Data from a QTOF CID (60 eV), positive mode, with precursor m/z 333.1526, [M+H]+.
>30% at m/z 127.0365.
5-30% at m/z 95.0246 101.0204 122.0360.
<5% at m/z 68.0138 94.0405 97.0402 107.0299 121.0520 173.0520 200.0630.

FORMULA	C17H18F2N4O
SMILES	Nc1ncncc1C(=O)N(Cc1cc(F)ccc1F)C1CCCC1
